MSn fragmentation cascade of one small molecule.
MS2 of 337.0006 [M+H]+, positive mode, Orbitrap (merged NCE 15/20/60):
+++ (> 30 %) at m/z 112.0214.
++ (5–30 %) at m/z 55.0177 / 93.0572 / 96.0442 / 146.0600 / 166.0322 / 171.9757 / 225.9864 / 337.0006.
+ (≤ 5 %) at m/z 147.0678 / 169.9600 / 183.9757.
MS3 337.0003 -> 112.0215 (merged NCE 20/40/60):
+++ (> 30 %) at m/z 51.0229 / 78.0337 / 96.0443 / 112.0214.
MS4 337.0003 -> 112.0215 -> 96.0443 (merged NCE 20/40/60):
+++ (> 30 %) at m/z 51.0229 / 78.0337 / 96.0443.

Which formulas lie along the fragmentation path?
C14H14BrN2OS+ -(C9H8BrNO)-> C5H6NS+
- Molecular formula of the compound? C14H13BrN2OS
- Proposed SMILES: n1ccccc1SCCC(=O)Nc1ccc(Br)cc1
